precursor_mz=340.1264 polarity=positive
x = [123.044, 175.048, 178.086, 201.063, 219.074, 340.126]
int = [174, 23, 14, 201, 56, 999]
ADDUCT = [M+H]+
CANDIDATE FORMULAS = C16H16F3N3O2 (-1.0 ppm), C12H22ClN3O6 (-1.7 ppm), C11H22FN5O2S2 (-2.3 ppm); 32 CHNOPSFCl formulas within 5 ppm
FORMULA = C16H16F3N3O2
PRECURSOR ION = C16H17F3N3O2+
GROUPS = amide, pyridine, furan, trifluoromethyl
SMILES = Cc1cc(C(=O)NC2CN(c3cc(C(F)(F)F)ccn3)C2)c(C)o1
INSTRUMENT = Orbitrap ID-X
COLLISION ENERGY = 20% (normalized)
